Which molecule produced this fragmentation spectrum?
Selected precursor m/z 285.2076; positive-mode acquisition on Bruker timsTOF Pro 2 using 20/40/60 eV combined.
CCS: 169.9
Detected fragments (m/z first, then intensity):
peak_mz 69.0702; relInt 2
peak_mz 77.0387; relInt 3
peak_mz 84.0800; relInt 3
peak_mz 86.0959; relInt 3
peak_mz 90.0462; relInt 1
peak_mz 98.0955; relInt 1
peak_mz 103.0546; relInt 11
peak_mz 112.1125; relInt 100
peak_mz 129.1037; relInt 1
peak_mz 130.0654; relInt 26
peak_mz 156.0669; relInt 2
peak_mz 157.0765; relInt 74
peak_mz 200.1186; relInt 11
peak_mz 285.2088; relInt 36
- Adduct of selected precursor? [M+H]+
- Predicted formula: C17H24N4
- Which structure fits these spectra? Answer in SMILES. C1CCCCN1CCNCc1ccc(-n2ccnc2)cc1
- What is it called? {[4-(1H-imidazol-1-yl)phenyl]methyl}[2-(piperidin-1-yl)ethyl]amine
